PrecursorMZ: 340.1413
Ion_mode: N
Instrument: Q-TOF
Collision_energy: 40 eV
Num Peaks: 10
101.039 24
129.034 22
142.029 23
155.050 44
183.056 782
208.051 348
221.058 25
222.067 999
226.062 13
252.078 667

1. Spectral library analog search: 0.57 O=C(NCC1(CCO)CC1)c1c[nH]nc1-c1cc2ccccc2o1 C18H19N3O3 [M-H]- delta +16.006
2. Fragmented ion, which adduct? [M-H]-
3. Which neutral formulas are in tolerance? C13H24FNO8 (-0.1 ppm), C17H19N5O3 (-0.6 ppm), C12H22F3N5OS (-3.3 ppm), C15H26F3NS2 (+7.9 ppm), C12H25F2N5S2 (-9.9 ppm); 43 CHNOPSFCl formulas within 10 ppm
4. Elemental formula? C17H19N5O3
5. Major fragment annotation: 252.078 C14H10N3O2-, 222.067 C13H8N3O-, 208.051 C12H6N3O-, 183.056 C11H7N2O-
6. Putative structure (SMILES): CN(C)C(=O)NCCNC(=O)c1c[nH]nc1-c1cc2ccccc2o1
7. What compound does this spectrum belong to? 3-(1-benzofuran-2-yl)-N-{2-[(dimethylcarbamoyl)amino]ethyl}-1H-pyrazole-4-carboxamide
